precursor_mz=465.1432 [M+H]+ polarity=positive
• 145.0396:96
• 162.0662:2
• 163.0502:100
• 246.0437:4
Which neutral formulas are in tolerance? C21H23ClF2N6S (-0.5 ppm), C22H31Cl2FO3S (+0.9 ppm), C23H21ClN6O3 (-1.0 ppm), C20H21F5N2O5 (-2.5 ppm), C16H26ClFN8OS2 (+3.4 ppm); 170 CHNOPSFCl formulas within 5 ppm
What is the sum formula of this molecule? C23H21ClN6O3
Putative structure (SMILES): COCCOc1nc(-c2ccc(Cl)nc2)nc2c1CN(C(=O)c1ncn3ccccc13)CC2
Q: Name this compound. THPP-1
Instrument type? Orbitrap ID-X
Which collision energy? NCE 30%
